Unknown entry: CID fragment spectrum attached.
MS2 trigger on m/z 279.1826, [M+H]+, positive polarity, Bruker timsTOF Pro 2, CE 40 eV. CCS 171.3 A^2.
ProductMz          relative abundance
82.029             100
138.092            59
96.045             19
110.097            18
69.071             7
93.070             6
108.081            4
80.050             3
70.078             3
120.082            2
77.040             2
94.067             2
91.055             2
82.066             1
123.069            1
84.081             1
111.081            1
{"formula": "C14H22N4O2", "smiles": "CC(C)(O)Cc1cn(Cc2coc(C(C)(C)C)n2)nn1", "name": "1-{1-[(2-tert-butyl-1,3-oxazol-4-yl)methyl]-1H-1,2,3-triazol-4-yl}-2-methylpropan-2-ol"}
